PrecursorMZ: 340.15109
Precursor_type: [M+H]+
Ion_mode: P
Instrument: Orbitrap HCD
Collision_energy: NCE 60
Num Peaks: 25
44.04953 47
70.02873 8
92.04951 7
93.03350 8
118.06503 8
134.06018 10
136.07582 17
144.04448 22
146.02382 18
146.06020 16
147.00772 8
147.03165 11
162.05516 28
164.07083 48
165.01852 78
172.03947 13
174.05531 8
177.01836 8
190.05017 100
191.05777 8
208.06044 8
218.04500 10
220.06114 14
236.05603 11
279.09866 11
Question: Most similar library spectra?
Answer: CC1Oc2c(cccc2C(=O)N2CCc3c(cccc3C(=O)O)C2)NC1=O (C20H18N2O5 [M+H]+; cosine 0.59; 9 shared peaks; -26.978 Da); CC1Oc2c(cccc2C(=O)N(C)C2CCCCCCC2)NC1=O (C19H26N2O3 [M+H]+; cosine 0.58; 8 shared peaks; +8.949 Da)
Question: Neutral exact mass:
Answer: 339.1430
Question: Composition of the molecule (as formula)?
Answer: C15H21N3O6
Question: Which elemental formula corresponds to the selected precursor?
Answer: C15H22N3O6+
Question: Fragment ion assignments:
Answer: 220.06114 C11H10NO4+; 190.05017 C10H8NO3+; 164.07083 C9H10NO2+; 162.05516 C9H8NO2+; 146.06020 C9H8NO+; 144.04448 C9H6NO+; 136.07582 C8H10NO+; 44.04953 C2H6N+
Question: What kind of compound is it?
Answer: Benzene and substituted derivatives / Benzoic acids and derivatives
Question: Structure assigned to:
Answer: LM 22A4
Question: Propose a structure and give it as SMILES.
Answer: O=C(NCCO)c1cc(C(=O)NCCO)cc(C(=O)NCCO)c1
